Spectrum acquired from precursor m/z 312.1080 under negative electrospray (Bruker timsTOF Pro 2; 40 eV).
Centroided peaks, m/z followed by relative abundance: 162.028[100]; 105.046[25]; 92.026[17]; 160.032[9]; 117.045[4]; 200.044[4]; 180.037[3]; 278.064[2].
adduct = [M-H]-
formula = C13H14F3N5O
groups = methoxy; pyrrolidine; imidazole; pyrimidine; trifluoromethyl
smiles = FC(F)(F)c1ccnc(N2CC(OC)CC2c2ncc[nH]2)n1
